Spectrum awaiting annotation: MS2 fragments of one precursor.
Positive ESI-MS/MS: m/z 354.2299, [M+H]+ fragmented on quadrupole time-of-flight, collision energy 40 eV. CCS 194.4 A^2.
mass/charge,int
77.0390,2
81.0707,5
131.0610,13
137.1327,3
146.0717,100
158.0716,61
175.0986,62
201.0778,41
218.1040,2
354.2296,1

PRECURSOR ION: C20H28N5O+
FORMULA: C20H27N5O
GROUPS: urea, benzene ring
SMILES: CC1(C)C2CCC1(C)C(NC(=O)NCc1nncn1-c1ccccc1)C2
